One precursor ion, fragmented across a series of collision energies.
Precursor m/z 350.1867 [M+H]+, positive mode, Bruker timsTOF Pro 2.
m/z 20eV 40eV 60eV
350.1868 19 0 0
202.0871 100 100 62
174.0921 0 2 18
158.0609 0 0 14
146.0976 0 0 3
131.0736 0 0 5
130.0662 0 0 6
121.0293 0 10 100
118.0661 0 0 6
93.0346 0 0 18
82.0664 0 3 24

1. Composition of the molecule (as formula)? C21H23N3O2
2. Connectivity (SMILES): O=C1CCCCN1c1ccc(C(=O)N(Cc2ccccn2)C2CC2)cc1
